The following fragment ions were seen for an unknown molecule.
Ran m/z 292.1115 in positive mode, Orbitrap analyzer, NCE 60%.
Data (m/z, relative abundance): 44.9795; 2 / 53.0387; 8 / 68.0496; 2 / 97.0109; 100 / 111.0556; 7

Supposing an [M+H]+ ion, M works out to 292.1115 - 1.0073 = 291.1042 Da.
There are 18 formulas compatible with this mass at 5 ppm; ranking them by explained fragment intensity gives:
C14H17N3O2S +0.3 ppm, 100%
C11H18FN3O3S -3.7 ppm, 100%
C9H18ClN7S +3.2 ppm, 94%
C11H15F2N3O4 +4.0 ppm, 14%
Candidate C14H17N3O2S preferred (+0.3 ppm, RDBE 8); candidates such as C11H18FN3O3S achieve the same coverage only with more heteroatom kinds.
Sub-formulas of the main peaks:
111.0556 C5H7N2O+, loss of C9H11NOS
97.0109 C5H5S+, loss of C9H13N3O2
53.0387 C4H5+, loss of C10H13N3O2S
Identified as COc1nccc(C(=O)N(Cc2cccs2)C(C)C)n1 (molecular formula C14H17N3O2S).
